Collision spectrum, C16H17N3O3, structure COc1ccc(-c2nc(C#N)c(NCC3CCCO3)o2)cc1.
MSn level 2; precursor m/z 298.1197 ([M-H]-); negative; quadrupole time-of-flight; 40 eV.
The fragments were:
low: 199.040; 212.047
mid: 106.005; 118.030
high: 146.025; 198.031; 213.055
